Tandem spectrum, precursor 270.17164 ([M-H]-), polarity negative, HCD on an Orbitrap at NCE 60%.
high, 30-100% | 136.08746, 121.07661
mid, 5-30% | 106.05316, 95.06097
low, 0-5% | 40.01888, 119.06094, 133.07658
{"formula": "C15H21N5", "groups": "piperidine, imidazole, pyrimidine", "smiles": "CCc1cc(N2CCC(c3ncc[nH]3)CC2)nc(C)n1"}
